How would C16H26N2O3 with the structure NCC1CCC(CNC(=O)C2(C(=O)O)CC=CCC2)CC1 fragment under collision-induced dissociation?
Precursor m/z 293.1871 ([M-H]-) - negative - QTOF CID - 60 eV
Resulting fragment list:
**major** 108.045
**moderate** 79.054	245.165	118.066	77.040
Collision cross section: 193.5
